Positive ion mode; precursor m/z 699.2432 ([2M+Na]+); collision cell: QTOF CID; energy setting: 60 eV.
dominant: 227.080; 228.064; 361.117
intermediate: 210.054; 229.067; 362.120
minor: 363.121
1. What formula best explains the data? C19H18N2O4
2. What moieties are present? carboxylic acid; amide; benzene ring
3. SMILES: CC(=O)N1c2ccccc2CC1C(=O)NC(C(=O)O)c1ccccc1
